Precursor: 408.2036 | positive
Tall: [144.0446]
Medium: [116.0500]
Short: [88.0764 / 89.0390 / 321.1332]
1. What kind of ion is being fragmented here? [M+H]+
2. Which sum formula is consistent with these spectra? C22H25N5O3
3. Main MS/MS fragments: 144.0446 C9H6NO+; 116.0500 C8H6N+
4. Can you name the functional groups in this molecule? amide, nitrile, benzene ring, piperidine, morpholine, pyrazole
5. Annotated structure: Cc1cc(C#N)ccc1C(=O)N1CCCC(c2n[nH]cc2C(=O)N2CCOCC2)C1
6. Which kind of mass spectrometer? Bruker timsTOF Pro 2
7. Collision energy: 40 eV
8. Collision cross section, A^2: 199.3
